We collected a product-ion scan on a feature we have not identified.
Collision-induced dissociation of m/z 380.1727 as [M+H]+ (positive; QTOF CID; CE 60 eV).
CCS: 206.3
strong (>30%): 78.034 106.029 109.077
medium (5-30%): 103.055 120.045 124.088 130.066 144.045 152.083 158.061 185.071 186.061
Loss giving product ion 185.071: C9H13N3O2
Neutral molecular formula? C20H21N5O3
Annotation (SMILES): Cc1cc(-c2cc(C(=O)Nc3c(C)nn(C)c3C)c3c(C)noc3n2)c(C)o1
